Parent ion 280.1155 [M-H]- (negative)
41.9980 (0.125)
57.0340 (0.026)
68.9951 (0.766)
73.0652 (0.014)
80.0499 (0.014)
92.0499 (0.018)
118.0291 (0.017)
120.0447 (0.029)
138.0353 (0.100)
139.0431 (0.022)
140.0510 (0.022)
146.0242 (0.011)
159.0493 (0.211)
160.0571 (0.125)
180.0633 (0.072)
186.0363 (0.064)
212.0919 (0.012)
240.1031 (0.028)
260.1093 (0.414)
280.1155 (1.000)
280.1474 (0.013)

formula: C12H18F3NO3
smiles: CC(C)(C)OC(=O)N1CCC(C(=O)C(F)(F)F)CC1
instrument: Orbitrap ID-X
collision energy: merged NCE 20/30/60
